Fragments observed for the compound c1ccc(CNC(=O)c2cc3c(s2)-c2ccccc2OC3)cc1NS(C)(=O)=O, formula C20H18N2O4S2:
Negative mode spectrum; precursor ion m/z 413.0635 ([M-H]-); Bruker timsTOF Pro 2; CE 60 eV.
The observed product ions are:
INTENSE, above 30% of base peak | 141.035 / 187.023 [C11H7OS-]
MODERATE, 5-30% | 76.971 [CHO2S-] / 80.981 [C4HS-] / 104.051 [C7H6N-] / 146.048 / 159.027 / 161.007
FAINT, below 5% | 113.039 / 117.034 [C8H5O-] / 147.056 [C8H7N2O-] / 186.014 [C11H6OS-] / 225.032
CCS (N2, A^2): 199.3
